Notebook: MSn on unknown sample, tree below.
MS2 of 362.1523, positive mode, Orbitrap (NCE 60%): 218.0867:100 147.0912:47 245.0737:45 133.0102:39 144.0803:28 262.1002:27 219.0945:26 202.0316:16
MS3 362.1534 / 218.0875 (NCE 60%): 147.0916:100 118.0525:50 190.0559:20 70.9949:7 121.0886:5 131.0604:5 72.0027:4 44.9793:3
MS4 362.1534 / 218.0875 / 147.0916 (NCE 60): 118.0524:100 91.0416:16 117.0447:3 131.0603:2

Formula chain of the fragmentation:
C18H24N3O3S+, minus C6H10NO3 gives C12H14N2S+
adduct: [M+H]+
formula: C18H23N3O3S
smiles: CCCc1cc(-c2nc(CC(=O)NC(C(=O)O)C(C)C)cs2)ccn1
